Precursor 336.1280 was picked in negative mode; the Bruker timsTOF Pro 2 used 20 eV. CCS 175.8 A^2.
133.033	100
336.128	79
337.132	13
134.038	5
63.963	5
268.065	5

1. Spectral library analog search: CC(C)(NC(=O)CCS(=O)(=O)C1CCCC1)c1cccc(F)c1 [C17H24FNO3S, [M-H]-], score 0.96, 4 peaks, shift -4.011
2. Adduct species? [M-H]-
3. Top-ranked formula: C17H23NO4S
4. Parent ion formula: C17H22NO4S-
5. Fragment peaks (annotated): 268.065 C12H14NO4S-; 133.033 C5H9O2S-; 63.963 O2S-
6. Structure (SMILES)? O=C(CCS(=O)(=O)C1CCCC1)NC1CCOc2ccccc21
7. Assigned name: 3-(cyclopentanesulfonyl)-N-(3,4-dihydro-2H-1-benzopyran-4-yl)propanamide
